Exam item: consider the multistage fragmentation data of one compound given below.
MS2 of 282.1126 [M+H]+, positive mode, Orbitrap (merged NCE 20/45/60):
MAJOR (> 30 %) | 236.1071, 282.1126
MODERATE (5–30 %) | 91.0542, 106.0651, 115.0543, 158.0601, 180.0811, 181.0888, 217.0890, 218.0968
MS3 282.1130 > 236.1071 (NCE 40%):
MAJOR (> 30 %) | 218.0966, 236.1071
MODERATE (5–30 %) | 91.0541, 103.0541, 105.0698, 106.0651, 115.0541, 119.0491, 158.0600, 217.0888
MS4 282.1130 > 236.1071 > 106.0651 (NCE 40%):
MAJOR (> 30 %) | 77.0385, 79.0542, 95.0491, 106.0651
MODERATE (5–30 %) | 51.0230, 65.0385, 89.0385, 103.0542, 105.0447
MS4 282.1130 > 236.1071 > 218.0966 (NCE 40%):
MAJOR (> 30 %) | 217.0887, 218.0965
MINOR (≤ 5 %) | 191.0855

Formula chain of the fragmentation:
C17H16NO3+ -(CH2O2)-> C16H14NO+ -(C9H6O)-> C7H8N+
C17H16NO3+ -(CH2O2)-> C16H14NO+ -(H2O)-> C16H12N+
Formula	C17H15NO3
Name	indoprofen
Smiles	CC(C(=O)O)c1ccc(N2Cc3ccccc3C2=O)cc1
